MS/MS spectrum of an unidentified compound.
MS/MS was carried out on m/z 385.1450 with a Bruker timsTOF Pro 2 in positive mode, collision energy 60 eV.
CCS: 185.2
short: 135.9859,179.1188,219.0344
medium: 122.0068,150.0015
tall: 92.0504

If [M+H]+ is correct, the neutral compound is 385.1450 - 1.0073 = 384.1377 Da.
Within 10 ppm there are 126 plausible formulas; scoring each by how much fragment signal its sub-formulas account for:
C14H23ClF2N4O4 +0.3 ppm, 100%
C9H20F4N6O6 -0.8 ppm, 100%
C12H19F3N6O5 +2.1 ppm, 100%
C18H20N6O2S +2.3 ppm, 100%
No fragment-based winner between C18H20N6O2S and C9H20F4N6O6; C18H20N6O2S is assigned (+2.3 ppm, RDBE 12).
Peak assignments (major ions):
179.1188 C10H15N2O+, loss of C8H6N4OS
92.0504 C6H6N+, loss of C12H15N5O2S
Structural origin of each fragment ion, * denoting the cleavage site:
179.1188 *CN(CCOC)Cc1cccnc1
92.0504 *Cc1cccnc1
The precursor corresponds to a C18H20N6O2S species with structure COCCN(Cc1cccnc1)Cc1nnc2n(C)c(=O)c3sccc3n12.
